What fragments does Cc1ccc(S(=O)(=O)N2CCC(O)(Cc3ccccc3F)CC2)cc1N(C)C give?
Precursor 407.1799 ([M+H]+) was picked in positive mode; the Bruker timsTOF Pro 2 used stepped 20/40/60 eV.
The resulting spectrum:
407.1814 = 100 <C21H28FN2O3S+>
134.0970 = 80
120.0812 = 33 <C8H10N+>
227.0855 = 18
389.1700 = 15 <C21H26FN2O2S+>
93.0706 = 8
119.0734 = 8 <C8H9N+>
91.0550 = 7
190.1036 = 7 <C12H13FN+>
198.0588 = 7 <C9H12NO2S+>
118.0658 = 6
106.0673 = 6
77.0394 = 4
109.0455 = 4 <C7H6F+>
94.0670 = 3
208.1136 = 2 <C12H15FNO+>
